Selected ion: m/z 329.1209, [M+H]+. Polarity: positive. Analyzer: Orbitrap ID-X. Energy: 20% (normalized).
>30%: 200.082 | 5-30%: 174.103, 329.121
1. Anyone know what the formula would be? C17H14F2N4O
2. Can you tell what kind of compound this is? Pyrazoles
3. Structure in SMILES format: Cc1cc(NC(=O)Nc2ccc(F)c(F)c2)n(-c2ccccc2)n1
